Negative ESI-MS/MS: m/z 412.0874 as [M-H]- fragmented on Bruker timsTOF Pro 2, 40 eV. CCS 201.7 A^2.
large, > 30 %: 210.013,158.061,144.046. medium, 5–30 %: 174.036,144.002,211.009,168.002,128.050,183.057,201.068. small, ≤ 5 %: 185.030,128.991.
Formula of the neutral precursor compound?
C21H17ClFN3O3
SMILES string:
O=C(Cn1ccc2ccccc2c1=O)NC1CC(=O)N(c2ccc(Cl)c(F)c2)C1
